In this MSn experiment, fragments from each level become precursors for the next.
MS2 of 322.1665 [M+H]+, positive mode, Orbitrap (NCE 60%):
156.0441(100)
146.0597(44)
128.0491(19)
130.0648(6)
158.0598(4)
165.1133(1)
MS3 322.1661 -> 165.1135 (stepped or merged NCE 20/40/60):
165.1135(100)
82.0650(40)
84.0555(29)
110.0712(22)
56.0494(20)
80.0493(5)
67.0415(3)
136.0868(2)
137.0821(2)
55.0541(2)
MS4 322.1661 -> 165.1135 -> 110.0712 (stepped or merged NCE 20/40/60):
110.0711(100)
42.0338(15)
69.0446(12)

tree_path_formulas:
C18H20N5O+ -(C10H7NO)-> C8H13N4+ -(C3H5N)-> C5H8N3+
Which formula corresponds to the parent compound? C18H19N5O
Annotated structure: Cc1nc(C2CCN(C(=O)c3ccc4ncccc4c3)CC2)n[nH]1
Identity: 6-[4-(5-METHYL-4H-1,2,4-TRIAZOL-3-YL)PIPERIDINE-1-CARBONYL]QUINOLINE
